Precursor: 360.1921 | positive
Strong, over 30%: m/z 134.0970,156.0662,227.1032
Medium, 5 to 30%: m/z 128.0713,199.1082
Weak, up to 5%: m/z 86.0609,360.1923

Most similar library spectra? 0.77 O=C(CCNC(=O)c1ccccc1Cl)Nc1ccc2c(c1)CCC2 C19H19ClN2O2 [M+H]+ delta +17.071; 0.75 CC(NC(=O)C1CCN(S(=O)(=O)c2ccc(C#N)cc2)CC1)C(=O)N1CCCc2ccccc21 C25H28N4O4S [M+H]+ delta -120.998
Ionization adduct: [M+H]+
What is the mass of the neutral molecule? 359.1845
Determine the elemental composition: C19H25N3O4
Can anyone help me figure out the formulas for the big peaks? 227.1032 C10H15N2O4+, 156.0662 C7H10NO3+, 134.0970 C9H12N+
Groups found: amide; alcohol; benzene ring; pyrrolidine
2D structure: CC(=O)N1CC(O)CC1C(=O)NC(C)C(=O)N1c2ccccc2CC1C
Which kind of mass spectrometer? Bruker timsTOF Pro 2
Energy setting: 20 eV
CCS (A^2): 262.0
